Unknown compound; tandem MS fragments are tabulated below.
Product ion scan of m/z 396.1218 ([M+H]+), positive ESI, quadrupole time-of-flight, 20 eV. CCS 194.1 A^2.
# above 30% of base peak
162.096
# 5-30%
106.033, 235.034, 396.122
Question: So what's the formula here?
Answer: C18H22FN3O2S2
Question: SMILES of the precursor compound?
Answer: CC1(C)CCN(C(=O)Nc2ncc(Cc3ccc(F)cc3)s2)CCS1=O
